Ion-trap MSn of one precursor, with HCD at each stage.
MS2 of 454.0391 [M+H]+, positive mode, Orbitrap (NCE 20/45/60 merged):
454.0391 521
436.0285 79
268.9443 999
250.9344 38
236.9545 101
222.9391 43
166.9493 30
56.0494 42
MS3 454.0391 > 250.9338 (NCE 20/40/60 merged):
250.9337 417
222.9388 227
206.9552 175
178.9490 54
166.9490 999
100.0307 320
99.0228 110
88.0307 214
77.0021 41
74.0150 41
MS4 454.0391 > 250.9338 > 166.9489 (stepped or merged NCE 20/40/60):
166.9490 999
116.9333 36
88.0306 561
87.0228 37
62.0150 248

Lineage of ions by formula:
C21H17BrN3O4+ -(C11H13N3O)-> C10H4BrO3+
Formula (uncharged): C21H16BrN3O4
Suggested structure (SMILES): Cc1c(NC(=O)c2cc3cc(Br)ccc3oc2=O)c(=O)n(-c2ccccc2)n1C
